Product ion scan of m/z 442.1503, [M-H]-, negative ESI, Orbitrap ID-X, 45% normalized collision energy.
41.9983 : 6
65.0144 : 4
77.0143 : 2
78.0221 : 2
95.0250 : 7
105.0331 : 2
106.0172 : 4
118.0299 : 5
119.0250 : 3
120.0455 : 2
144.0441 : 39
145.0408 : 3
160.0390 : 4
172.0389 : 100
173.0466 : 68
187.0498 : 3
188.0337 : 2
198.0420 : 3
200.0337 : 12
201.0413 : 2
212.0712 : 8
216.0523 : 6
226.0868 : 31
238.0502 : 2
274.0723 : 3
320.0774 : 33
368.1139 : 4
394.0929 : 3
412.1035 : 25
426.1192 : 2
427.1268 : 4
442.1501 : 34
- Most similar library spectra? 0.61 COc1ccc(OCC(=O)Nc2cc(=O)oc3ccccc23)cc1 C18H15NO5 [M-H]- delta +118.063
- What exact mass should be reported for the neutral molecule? 443.1594
- What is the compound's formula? C24H21N5O4
- What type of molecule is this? Benzenoids > Benzene and substituted derivatives > Diphenylmethanes
- Candidate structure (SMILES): COc1ccc(C(NC(=O)c2cnc(-c3cccnn3)[nH]c2=O)c2ccc(OC)cc2)cc1
